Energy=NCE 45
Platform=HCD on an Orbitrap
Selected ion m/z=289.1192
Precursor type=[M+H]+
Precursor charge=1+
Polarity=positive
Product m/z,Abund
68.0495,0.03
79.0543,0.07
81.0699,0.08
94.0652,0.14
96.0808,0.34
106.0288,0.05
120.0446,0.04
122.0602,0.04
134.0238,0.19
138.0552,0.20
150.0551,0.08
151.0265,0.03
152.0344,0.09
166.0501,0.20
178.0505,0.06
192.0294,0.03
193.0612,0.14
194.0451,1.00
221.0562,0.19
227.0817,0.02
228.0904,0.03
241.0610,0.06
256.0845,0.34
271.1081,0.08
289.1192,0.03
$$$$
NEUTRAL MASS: 288.1110
FORMULA: C15H16N2O4
CLASS: 1,4-benzodiazepines
GROUPS: lactam, phenol, methoxy, benzene ring
SMILES: CC=C1CC2C(=O)Nc3cc(O)c(OC)cc3C(=O)N2C1
NAME: Oxotomaymycin
